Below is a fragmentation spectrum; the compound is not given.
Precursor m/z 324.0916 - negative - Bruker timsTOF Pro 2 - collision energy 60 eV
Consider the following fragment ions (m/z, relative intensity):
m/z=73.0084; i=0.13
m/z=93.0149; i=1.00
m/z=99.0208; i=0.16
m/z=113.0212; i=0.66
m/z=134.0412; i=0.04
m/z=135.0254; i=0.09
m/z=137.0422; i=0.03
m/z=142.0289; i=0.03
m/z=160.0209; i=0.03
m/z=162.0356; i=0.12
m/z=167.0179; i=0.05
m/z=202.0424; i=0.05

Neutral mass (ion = [M-H]-): 324.0916 + 1.0073 = 325.0989 Da.
formula_candidates=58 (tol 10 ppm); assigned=C13H13F2N5O3; error=+0.7 ppm; rdbe=9
Sub-formulas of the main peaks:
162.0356 C9H5FNO-, loss of C4H7FN4O2
134.0412 C8H5FN-, loss of C5H7FN4O3
113.0212 C6H3F2-, loss of C7H9N5O3
93.0149 C6H2F-, loss of C7H10FN5O3
73.0084 C6H-, loss of C7H11F2N5O3
Q: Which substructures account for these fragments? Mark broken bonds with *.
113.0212 *c1cc(F)ccc1F
The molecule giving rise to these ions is COC(=O)C(C)(NC(=O)Cn1cnnn1)c1cc(F)ccc1F (C13H13F2N5O3).
